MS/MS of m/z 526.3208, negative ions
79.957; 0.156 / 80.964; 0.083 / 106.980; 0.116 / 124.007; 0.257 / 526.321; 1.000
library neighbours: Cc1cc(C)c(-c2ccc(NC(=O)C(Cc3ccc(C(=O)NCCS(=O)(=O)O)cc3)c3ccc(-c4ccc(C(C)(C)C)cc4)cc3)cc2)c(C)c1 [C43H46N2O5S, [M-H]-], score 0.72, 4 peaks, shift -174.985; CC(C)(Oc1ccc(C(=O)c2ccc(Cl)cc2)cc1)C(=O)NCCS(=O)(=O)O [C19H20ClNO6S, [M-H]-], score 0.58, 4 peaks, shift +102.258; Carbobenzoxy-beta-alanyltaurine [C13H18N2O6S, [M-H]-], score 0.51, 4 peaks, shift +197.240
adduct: [M-H]-
formula: C28H49NO6S
precursor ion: C28H48NO6S-
smiles: CCC1C(O)C2C3CCC(C(C)CCC(=O)NCCS(=O)(=O)O)C3(C)CCC2C2(C)CCC(O)CC12
name: Tauro-Obeticholic acid
instrument: Orbitrap ID-X
collision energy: NCE 60
